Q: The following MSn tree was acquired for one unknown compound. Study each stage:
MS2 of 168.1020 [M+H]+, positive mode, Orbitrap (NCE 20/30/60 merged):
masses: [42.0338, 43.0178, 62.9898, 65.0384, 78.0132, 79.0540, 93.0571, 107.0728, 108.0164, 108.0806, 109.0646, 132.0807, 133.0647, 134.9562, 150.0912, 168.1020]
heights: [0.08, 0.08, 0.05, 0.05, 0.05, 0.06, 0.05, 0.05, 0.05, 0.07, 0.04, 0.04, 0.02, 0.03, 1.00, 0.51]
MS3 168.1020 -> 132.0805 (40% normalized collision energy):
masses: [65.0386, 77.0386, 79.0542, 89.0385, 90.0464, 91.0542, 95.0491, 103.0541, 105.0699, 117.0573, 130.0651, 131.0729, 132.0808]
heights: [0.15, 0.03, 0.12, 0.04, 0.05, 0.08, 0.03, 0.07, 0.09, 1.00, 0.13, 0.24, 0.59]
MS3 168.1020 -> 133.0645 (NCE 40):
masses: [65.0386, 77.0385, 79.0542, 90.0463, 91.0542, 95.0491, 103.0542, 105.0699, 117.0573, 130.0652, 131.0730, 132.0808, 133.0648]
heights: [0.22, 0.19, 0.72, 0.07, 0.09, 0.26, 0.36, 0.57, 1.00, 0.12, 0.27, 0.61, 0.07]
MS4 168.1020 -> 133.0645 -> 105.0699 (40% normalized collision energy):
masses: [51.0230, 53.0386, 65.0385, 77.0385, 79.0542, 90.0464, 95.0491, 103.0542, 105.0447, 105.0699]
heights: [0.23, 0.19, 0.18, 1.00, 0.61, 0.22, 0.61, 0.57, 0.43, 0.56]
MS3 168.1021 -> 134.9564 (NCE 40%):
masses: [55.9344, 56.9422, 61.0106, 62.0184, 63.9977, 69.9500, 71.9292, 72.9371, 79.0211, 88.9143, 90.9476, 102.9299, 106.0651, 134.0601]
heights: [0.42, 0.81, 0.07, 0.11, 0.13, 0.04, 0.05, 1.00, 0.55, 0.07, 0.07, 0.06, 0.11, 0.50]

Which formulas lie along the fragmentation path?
C9H14NO2+ -(H4O2)-> C9H10N+
C9H14NO2+ -(H5NO)-> C9H9O+ -(CO)-> C8H9+
So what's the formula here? C9H13NO2. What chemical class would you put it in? Organoheterocyclic compounds > Pyridines and derivatives > Hydropyridines. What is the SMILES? CC(=O)C1=C(C)NC(C)CC1=O.
